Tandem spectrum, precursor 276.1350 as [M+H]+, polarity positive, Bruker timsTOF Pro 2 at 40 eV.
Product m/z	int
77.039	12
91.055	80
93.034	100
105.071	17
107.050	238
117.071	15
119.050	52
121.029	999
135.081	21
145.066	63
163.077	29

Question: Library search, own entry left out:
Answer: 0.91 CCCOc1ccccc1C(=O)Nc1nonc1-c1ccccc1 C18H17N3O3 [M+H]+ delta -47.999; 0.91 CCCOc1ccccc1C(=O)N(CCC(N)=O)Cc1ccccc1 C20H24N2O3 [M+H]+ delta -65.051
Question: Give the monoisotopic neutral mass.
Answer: 275.1270
Question: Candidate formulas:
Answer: C14H17N3O3 (+2.7 ppm), C13H22ClNO3 (-4.0 ppm), C9H18ClN7O (+5.8 ppm), C12H14FN7 (-6.4 ppm); 17 CHNOPSFCl formulas within 10 ppm
Question: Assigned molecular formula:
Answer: C14H17N3O3
Question: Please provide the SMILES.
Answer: CCCOc1ccccc1C(=O)Nc1nonc1CC
Question: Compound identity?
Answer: N-(4-ethyl-1,2,5-oxadiazol-3-yl)-2-propoxybenzamide
